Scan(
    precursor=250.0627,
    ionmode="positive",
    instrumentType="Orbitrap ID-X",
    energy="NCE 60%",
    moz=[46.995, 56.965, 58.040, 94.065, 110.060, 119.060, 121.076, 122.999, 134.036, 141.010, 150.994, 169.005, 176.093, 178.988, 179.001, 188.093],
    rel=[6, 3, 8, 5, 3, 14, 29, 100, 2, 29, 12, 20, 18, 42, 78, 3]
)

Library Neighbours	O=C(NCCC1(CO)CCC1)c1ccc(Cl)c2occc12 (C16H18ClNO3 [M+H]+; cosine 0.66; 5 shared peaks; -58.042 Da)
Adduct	[M+H-H2O]+
Formula	C13H14ClNO3
Fragments	150.994 C8H4ClO+, 122.999 C7H4Cl+
Rdbe	7
Smiles	CC(C)(O)CNC(=O)c1ccc(Cl)c2occc12
